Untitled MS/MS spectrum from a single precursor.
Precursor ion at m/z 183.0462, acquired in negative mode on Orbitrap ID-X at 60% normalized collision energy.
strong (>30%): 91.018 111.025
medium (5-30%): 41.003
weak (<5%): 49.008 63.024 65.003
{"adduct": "[M-H]-", "formula": "C9H9FO3", "smiles": "CC(Oc1cccc(F)c1)C(=O)O", "name": "2-(3-fluorophenoxy)propanoic acid"}
